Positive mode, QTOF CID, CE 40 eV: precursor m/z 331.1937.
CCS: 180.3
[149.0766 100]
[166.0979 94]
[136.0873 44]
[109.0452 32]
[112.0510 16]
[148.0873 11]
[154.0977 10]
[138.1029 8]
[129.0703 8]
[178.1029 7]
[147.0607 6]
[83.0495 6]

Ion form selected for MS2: [M+H]+
Formula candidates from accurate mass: C15H24F2N4O2 (-0.9 ppm), C10H25ClF2N8 (+1.7 ppm), C16H28FN2O2P (-2.5 ppm), C18H23FN4O (+2.5 ppm), C10H22N10O3 (-3.7 ppm); 29 CHNOPSFCl formulas within 10 ppm
Best-fit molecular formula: C18H23FN4O
Peak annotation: 166.0979 C8H12N3O+, 149.0766 C10H10F+, 136.0873 C7H10N3+
SMILES: Cc1nnc(C2OCCC2CNC2CC(c3ccccc3F)C2)[nH]1
